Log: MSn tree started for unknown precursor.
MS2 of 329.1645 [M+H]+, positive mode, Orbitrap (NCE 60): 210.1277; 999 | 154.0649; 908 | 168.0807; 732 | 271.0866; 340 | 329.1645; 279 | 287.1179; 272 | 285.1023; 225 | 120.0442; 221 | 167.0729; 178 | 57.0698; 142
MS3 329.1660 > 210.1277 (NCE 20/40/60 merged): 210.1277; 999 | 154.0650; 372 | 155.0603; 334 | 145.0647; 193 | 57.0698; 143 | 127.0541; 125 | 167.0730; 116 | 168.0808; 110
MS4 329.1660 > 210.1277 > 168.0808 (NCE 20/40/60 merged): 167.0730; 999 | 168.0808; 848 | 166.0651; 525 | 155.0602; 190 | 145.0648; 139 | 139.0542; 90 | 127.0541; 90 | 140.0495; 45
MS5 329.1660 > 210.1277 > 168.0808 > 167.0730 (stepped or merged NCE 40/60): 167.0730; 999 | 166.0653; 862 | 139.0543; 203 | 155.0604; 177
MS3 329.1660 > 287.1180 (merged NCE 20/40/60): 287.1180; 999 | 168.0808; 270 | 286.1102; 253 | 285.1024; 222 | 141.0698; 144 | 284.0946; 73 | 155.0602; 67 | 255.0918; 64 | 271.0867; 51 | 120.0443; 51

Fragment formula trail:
C22H21N2O+ -(C3H6)-> C19H15N2O+
Top-ranked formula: C22H20N2O. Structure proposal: CC(C)Cc1nc2ccccc2c(=O)n1-c1cccc2ccccc12.
